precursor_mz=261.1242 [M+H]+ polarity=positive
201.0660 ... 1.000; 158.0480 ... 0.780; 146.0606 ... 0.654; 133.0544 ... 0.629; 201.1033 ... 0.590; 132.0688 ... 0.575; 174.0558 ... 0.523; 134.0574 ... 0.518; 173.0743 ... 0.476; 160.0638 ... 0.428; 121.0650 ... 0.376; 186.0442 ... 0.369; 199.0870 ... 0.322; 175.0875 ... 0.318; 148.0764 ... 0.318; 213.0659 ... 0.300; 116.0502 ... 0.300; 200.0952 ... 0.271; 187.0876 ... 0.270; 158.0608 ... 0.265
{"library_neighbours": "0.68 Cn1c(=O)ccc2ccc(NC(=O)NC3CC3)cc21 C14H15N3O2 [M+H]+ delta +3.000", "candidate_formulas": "C11H17FN2O4 (-1.2 ppm), C14H16N2O3 (+3.2 ppm), C9H16F4N2O2 (+8.2 ppm), C11H20N2O3S (-9.8 ppm); 19 CHNOPSFCl formulas within 10 ppm", "formula": "C14H16N2O3", "precursor_ion": "C14H17N2O3+", "fragments": "201.1033 C12H13N2O+, 201.0660 C11H9N2O2+, 186.0442 C10H6N2O2+, 160.0638 C9H8N2O+, 158.0480 C9H6N2O+", "smiles": "COc1ccc(-n2ncc(C(=O)O)c2C(C)C)cc1", "name": "1-(4-methoxyphenyl)-5-(propan-2-yl)-1H-pyrazole-4-carboxylic acid", "instrument": "Bruker timsTOF Pro 2", "collision_energy": "40 eV", "ccs": "159.7"}
